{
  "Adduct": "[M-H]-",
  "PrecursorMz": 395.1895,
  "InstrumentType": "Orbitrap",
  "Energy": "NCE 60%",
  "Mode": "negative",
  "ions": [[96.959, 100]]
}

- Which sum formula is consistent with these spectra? C21H32O5S
- Assign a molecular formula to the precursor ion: C21H31O5S-
- Interpret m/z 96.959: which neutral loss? C21H30O
- List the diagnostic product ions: 96.959 = hydrogen sulfate
- Superclass/class: Sulfated steroids
- NPClassifier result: Terpenoids / Steroids
- Structure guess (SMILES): CC(=O)C1CCC2C3CC=C4CC(OS(=O)(=O)O)CCC4(C)C3CCC12C
- Compound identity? pregnenolone sulfate
